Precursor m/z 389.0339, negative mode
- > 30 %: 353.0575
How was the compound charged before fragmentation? [M+Cl]-
Which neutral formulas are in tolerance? C9H17ClF2N2O8 (+1.0 ppm), C15H16Cl2N4O2 (-1.5 ppm), C10H19Cl2F3N4S (-4.1 ppm), C16H10F4N2O3 (+4.9 ppm), C8H14F4N4O5S (+6.8 ppm); 146 CHNOPSFCl formulas within 10 ppm
What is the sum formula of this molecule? C15H16Cl2N4O2
Interpreted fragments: 353.0575 C15H15Cl2N4O2-
In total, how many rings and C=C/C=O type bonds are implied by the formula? 9
What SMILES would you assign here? c1nc2cc(Cl)c(Cl)cc2nc1NCC1(C(N)=O)CCOCC1
Instrument: Bruker timsTOF Pro 2
Which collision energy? 20 eV
CCS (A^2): 266.1
